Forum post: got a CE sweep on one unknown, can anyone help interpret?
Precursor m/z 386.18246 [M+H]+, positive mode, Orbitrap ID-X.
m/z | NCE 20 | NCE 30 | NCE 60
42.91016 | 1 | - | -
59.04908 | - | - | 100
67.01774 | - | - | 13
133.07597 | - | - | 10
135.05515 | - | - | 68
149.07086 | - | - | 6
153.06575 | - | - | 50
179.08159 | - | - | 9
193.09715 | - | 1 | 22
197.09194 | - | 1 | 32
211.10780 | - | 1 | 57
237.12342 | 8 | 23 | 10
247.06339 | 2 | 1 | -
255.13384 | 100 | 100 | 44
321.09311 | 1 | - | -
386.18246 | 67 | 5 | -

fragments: 237.12342 C12H17N2O3+, 211.10780 C10H15N2O3+, 197.09194 C9H13N2O3+, 193.09715 C10H13N2O2+, 153.06575 C7H9N2O2+, 135.05515 C7H7N2O+, 59.04908 C3H7O+
formula: C19H23N5O4
smiles: COCCn1nc(C(=O)N2CC(=O)Nc3cnccc32)c2c1C(C)OC(C)C2
